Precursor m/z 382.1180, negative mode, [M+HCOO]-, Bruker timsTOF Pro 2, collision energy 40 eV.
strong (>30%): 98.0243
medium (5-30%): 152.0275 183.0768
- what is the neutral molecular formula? C16H20ClN3O3
- Does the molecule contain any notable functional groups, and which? amide; benzene ring; aryl chloride
- Any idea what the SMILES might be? CC(=O)NCCNC(=O)CCC(=O)N1CCc2c(Cl)cccc21
